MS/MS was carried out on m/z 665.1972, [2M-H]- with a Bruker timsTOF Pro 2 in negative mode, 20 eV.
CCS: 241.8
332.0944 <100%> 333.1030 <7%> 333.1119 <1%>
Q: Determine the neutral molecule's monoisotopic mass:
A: 333.1013
Q: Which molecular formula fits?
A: C17H16FNO5
Q: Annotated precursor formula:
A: C34H31F2N2O10-
Q: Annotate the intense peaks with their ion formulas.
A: 332.0944 C17H15FNO5-
